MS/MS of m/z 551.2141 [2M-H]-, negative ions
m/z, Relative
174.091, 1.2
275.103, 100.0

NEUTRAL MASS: 276.1110
FORMULA: C14H16N2O4
SMILES: CCC(=O)N1CCc2cc(C(=O)NCC(=O)O)ccc21
INSTRUMENT: Bruker timsTOF Pro 2
COLLISION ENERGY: 20 eV
CCS: 223.3
